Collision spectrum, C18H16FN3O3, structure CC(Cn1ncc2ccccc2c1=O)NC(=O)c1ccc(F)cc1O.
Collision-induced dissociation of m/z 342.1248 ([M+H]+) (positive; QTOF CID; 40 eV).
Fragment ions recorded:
tall (> 30 %): 139.0194 / 187.0873
medium (5–30 %): 196.0775
short (≤ 5 %): 147.0561 / 159.0562
CCS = 176.5
